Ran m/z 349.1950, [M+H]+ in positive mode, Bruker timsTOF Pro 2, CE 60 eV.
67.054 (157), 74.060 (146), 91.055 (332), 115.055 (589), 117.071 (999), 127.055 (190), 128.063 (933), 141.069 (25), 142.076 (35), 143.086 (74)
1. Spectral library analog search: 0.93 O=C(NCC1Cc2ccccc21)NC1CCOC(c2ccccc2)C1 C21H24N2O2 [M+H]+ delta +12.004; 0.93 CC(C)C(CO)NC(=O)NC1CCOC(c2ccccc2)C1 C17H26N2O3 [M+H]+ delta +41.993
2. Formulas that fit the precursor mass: C12H28N8S2 (-0.3 ppm), C19H28N2O2S (+1.6 ppm), C17H33O3PS (-3.1 ppm), C16H32N2O2S2 (-8.0 ppm); 43 CHNOPSFCl formulas within 10 ppm
3. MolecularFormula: C19H28N2O2S
4. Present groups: urea, thioether, benzene ring
5. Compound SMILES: CCSC1CCC(NC(=O)NC2CCOC(c3ccccc3)C2)C1
